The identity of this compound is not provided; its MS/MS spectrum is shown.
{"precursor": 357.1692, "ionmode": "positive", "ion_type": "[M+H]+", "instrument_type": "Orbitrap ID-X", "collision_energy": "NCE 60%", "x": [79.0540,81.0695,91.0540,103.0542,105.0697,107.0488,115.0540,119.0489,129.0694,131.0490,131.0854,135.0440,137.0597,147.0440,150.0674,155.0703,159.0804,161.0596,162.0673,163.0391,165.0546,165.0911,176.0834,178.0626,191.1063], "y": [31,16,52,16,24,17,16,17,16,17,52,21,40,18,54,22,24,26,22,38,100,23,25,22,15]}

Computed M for [M+H]+: 357.1692 - 1.0073 = 356.1619
The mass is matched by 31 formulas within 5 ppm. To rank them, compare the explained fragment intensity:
C19H26F2O2S -0.7 ppm, 100%
C16H25ClN4O3 +1.1 ppm, 100%
C21H24O5 -1.3 ppm, 100%
C18H25FO6 -4.5 ppm, 100%
Tie-break: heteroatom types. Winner C21H24O5 (-1.3 ppm, RDBE 10); runner-up C18H25FO6 needs more element kinds.
Observed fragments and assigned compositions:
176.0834 C11H12O2+, loss of C10H13O3
165.0546 C9H9O3+, loss of C12H16O2
163.0391 C9H7O3+, loss of C12H18O2
161.0596 C10H9O2+, loss of C11H16O3
150.0674 C9H10O2+, loss of C12H15O3
137.0597 C8H9O2+, loss of C13H16O3
131.0854 C10H11+, loss of C11H14O5
91.0540 C7H7+, loss of C14H18O5; benzyl/tropylium
79.0540 C6H7+, loss of C15H18O5
Biosynthetic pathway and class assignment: Shikimates and Phenylpropanoids / Lignans / Neolignans
What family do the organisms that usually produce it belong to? Myristicaceae
The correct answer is Carinatone, C21H24O5, SMILES C=CCc1cc(OC)c(O)c(C(C)C(=O)c2ccc(OC)c(OC)c2)c1.
